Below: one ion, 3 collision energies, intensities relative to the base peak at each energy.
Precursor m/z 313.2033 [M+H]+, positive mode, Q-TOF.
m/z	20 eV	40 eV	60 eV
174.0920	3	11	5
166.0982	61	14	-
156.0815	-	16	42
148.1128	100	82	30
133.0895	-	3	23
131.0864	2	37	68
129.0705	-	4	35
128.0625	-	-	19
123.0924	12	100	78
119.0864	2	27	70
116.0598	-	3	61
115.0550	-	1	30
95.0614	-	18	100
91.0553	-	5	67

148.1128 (C10H14N+) is most intense at low collision energy but is overtaken by 95.0614 (C5H7N2+) at high collision energy.
{"fragments": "174.0920 C11H12NO+, 166.0982 C8H12N3O+, 156.0815 C11H10N+, 148.1128 C10H14N+, 133.0895 C9H11N+, 131.0864 C10H11+, 129.0705 C10H9+, 128.0625 C10H8+", "formula": "C18H24N4O", "smiles": "Cc1cc(CC(C)NC(=O)N2CCc3c(C)cccc3C2)n[nH]1"}
